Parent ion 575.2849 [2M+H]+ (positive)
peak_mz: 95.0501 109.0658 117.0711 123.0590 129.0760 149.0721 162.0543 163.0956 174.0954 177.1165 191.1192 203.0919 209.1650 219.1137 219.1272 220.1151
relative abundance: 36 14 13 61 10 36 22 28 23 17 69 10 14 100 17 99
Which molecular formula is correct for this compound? C14H17N5O2. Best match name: rac-(1R,5S)-3-{5-[(1H-1,2,3-triazol-1-yl)methyl]furan-2-carbonyl}-3-azabicyclo[3.2.0]heptan-1-amine. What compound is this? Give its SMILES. C1CC2CN(C(=O)c3ccc(Cn4ccnn4)o3)CC12N. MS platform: Bruker timsTOF Pro 2. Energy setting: 60 eV. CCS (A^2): 224.6.
